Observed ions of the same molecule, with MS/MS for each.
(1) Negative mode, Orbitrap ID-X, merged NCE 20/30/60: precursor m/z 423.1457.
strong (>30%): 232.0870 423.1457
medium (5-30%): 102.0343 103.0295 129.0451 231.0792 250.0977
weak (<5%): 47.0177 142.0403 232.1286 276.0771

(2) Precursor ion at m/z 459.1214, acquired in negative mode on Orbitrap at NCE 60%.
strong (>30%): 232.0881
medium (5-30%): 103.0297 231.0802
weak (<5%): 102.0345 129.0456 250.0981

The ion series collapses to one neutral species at 424.1530 from 423.1457 as [M-H]-, 424.1520 from 459.1214 as [M+Cl]-.
1. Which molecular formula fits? C25H20N4O3
2. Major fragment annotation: from the [M-H]- precursor, 232.0870 C15H10N3-, 102.0343 C7H4N-
3. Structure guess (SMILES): c1ccc(C(=O)OCC)cc1NC(=O)c1cnc(-c2ccccc2)nc1-c1ccncc1
4. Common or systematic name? ETHYL 3-[2-PHENYL-4-(PYRIDIN-4-YL)PYRIMIDINE-5-AMIDO]BENZOATE
